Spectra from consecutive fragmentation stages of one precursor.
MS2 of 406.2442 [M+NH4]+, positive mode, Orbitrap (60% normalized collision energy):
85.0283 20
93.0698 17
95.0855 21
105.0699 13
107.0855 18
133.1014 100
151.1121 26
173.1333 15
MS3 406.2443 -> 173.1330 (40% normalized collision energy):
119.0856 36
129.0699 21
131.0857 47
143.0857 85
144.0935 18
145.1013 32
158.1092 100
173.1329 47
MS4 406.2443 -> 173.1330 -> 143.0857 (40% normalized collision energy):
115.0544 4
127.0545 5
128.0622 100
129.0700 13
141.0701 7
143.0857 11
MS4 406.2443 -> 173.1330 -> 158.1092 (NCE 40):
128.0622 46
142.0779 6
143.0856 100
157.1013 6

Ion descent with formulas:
C19H36NO8+ -(C6H19NO8)-> C13H17+ -(C2H6)-> C11H11+
C19H36NO8+ -(C6H19NO8)-> C13H17+ -(CH3)-> C12H14+
{"formula": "C19H32O8", "smiles": "C1(OC2OC(CO)C(O)C(O)C2O)C(C)=C(CCC(C)=O)C(C)(C)CC1O"}
